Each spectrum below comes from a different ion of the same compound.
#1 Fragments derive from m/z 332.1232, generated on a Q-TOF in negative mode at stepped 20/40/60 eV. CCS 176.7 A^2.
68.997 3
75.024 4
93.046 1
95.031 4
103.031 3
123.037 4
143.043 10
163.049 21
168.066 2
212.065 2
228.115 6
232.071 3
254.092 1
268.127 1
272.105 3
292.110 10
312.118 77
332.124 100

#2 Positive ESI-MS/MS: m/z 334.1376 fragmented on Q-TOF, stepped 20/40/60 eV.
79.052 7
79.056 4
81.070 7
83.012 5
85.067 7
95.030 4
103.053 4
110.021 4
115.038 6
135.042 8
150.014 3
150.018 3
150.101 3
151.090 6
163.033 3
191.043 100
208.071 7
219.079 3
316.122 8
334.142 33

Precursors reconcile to 333.1305 from 332.1232 as [M-H]-; 333.1303 from 334.1376 as [M+H]+.
1. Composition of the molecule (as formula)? C14H18F3N3O3
2. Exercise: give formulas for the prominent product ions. from the [M+H]+ precursor, 191.043 C7H6F3N2O+, 150.101 C8H12N3+, 83.012 C4H3O2+, 81.070 C6H9+, 79.052 C6H7+
3. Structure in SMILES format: Cc1nn(CC(F)(F)F)cc1C(=O)NC1CC(CCC(=O)O)C1
